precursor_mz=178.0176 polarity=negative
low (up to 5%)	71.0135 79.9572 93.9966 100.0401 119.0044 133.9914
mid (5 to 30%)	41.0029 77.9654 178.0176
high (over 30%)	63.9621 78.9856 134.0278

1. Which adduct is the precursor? [M-H]-
2. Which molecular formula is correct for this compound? C5H9NO4S
3. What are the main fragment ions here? 134.0278 C4H8NO2S-, 78.9856 CH3O2S-, 77.9654 NO2S-, 63.9621 O2S-, 41.0029 C2HO-
4. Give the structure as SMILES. CS(=O)(=O)N1CC(C(=O)O)C1
5. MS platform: Orbitrap ID-X, MSn scans merged into one pseudo-MS2
6. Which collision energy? stepped or merged NCE 20/30/40/60
